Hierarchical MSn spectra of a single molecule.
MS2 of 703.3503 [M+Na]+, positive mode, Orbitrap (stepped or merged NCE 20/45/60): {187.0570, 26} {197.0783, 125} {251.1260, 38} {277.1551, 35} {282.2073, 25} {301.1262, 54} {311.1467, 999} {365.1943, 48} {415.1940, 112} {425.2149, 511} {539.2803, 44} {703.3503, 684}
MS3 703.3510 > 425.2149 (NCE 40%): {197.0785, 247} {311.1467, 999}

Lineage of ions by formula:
C32H56NaO15+ -(C12H22O7)-> C20H34NaO8+
1. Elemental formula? C32H56O15
2. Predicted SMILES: CCC(C)C(OC(C)=O)C(=O)OC(C(=O)OC(C(=O)OC(C(=O)OCC(O)C(O)C(O)C(O)CO)C(C)CC)C(C)CC)C(C)CC
